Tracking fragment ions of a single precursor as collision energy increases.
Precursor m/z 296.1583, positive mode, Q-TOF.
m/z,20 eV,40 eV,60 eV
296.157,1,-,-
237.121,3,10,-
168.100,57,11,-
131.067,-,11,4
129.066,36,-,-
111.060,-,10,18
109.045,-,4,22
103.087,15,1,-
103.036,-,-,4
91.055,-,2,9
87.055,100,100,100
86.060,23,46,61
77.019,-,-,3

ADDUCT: [M+H]+
FRAGMENTS: 237.121 C10H16F3N2O+, 168.100 C7H13F3N+, 131.067 C7H9F2+, 129.066 C5H9N2O2+, 111.060 C7H8F+, 109.045 C7H6F+, 103.087 C4H11N2O+, 87.055 C3H7N2O+
FORMULA: C12H20F3N3O2
NAME: N-(2-{[(1-cyclopentyl-2,2,2-trifluoroethyl)carbamoyl]amino}ethyl)acetamide
SMILES: CC(=O)NCCNC(=O)NC(C1CCCC1)C(F)(F)F
